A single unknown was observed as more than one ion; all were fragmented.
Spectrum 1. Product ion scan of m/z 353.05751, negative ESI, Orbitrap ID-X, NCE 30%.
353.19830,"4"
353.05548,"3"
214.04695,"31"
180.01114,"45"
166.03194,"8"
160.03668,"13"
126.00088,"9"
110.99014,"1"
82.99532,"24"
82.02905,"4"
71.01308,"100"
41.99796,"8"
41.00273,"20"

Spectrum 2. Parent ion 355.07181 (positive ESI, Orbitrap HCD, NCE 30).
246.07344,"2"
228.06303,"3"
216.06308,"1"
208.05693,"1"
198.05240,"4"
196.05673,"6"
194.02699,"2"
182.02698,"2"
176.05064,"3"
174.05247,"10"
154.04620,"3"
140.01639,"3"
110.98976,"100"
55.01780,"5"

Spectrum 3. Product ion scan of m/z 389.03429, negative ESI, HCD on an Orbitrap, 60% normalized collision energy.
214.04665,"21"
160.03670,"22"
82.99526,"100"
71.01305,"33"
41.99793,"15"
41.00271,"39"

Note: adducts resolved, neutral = 354.0648 from 353.05751 as [M-H]-, 354.0645 from 355.07181 as [M+H]+, 354.0649 from 389.03429 as [M+Cl]-.
- Formula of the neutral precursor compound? C16H13F3N2O2S
- Propose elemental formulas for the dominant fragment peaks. from the [M+H]+ precursor, 198.05240 C10H7F3N+, 196.05673 C10H8F2NO+, 174.05247 C8H7F3N+, 110.98976 C5H3OS+, 55.01780 C3H3O+
- SMILES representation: O=C(Nc1ccccc1C(F)(F)F)C1CN(C(=O)c2cccs2)C1
